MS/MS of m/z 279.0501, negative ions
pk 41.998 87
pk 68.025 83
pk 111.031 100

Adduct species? [M+Cl]-
Possible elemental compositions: C8H12N4O5 (-0.3 ppm), C7H18FN2O2PS (-1.5 ppm), C14H10F2N2 (-2.1 ppm); 9 CHNOPSFCl formulas within 5 ppm
Based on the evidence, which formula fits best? C8H12N4O5
Main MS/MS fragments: 111.031 C3H3N4O-; 68.025 C2H2N3-; 41.998 CNO-
Ontology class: Nucleosides, nucleotides, and analogues > Triazole ribonucleosides and ribonucleotides
State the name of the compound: ribavirin
Annotation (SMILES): NC(=O)c1ncn(C2OC(CO)C(O)C2O)n1
What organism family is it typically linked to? Trichocomaceae
Instrument: Orbitrap ID-X
Which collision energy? NCE 60
